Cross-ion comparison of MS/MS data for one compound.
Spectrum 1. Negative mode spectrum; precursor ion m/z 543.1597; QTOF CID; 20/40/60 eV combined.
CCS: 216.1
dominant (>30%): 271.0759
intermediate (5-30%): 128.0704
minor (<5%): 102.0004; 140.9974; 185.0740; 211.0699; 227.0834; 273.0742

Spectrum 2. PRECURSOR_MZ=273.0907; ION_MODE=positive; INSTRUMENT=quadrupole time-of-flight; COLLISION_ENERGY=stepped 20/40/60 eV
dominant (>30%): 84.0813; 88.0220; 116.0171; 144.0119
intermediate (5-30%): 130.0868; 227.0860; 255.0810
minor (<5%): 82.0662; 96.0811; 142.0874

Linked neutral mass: 272.0835 from 543.1597 as [2M-H]-; 272.0834 from 273.0907 as [M+H]+
1. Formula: C11H16N2O4S
2. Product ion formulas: from the [M+H]+ precursor, 227.0860 C10H15N2O2S+; 144.0119 C5H6NO2S+; 116.0171 C4H6NOS+; 88.0220 C3H6NS+; 84.0813 C5H10N+
3. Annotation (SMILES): CC1(C(=O)O)CCCN1C(=O)CN1CSCC1=O
